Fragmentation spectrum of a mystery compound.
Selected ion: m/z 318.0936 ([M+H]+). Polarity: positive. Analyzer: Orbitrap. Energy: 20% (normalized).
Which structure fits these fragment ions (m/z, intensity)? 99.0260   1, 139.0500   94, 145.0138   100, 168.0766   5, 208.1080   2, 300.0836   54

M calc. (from [M+H]+): 318.0936 - 1.0073 = 317.0863 Da
Of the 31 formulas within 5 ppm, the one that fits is C12H19N3O3S2 (-1.5 ppm, RDBE 5).
Subformula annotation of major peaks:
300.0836 C12H18N3O2S2+, loss of water (H2O)
168.0766 C7H10N3O2+, loss of C5H10OS2
145.0138 C6H9S2+, loss of C6H11N3O3
139.0500 C6H7N2O2+, loss of C6H13NOS2
Observed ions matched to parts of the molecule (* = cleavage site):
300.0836 *C1(CNC(=O)c2cn(C)nc2OC)CSCCSC1
168.0766 *CNC(=O)c1cn(C)nc1OC
145.0138 *CC1(*)CSCCSC1
139.0500 *C(=O)c1cn(C)nc1OC
The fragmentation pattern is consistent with COc1nn(C)cc1C(=O)NCC1(O)CSCCSC1, formula C12H19N3O3S2.
